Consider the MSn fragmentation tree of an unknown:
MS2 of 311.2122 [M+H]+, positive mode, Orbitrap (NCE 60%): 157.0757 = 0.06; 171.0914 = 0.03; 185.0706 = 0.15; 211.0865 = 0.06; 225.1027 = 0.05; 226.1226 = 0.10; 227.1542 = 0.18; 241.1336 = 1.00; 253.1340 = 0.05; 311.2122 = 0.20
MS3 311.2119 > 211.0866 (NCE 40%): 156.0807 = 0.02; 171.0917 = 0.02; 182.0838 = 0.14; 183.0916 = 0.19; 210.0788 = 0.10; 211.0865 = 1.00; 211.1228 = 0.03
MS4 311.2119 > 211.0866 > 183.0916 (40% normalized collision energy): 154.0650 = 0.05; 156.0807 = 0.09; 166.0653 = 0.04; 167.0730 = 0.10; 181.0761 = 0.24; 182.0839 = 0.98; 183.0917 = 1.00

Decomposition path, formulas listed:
C20H27N2O+ -(C7H16)-> C13H11N2O+ -(CO)-> C12H11N2+
FORMULA: C20H26N2O
SMILES: CCCCCNc1c2c(nc3ccccc13)CC(C)(C)CC2=O
